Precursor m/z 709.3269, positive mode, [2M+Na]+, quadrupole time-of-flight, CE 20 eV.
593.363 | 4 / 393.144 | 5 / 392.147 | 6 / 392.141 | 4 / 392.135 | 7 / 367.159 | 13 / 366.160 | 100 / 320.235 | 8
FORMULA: C19H22FN3O2
